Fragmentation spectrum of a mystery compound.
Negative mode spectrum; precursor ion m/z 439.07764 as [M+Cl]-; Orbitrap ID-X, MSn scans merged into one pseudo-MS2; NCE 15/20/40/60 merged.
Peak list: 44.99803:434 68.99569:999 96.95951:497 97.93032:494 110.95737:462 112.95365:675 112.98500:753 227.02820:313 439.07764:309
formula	C19H15F3N4O3
smiles	O=C(Cn1cnc2ccccc2c1=O)N1CC(Oc2ccnc(C(F)(F)F)c2)C1
